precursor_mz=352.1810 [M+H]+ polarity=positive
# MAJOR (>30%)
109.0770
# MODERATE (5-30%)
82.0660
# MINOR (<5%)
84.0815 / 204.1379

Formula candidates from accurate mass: C16H25N5O2S (+2.4 ppm), C8H21F4N9O2 (-4.9 ppm), C18H26ClN3O2 (+6.7 ppm), C16H22FN5O3 (+8.7 ppm), C14H24F3N5S (+9.3 ppm); 41 CHNOPSFCl formulas within 10 ppm
Elemental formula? C16H25N5O2S
Can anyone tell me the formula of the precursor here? C16H26N5O2S+
Interpreted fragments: 109.0770 C6H9N2+, 82.0660 C5H8N+
Which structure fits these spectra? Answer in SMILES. Cc1nn(C)cc1Cn1nc(C)c(S(=O)(=O)N2CCCCC2)c1C
Instrument: Bruker timsTOF Pro 2
Which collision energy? 40 eV
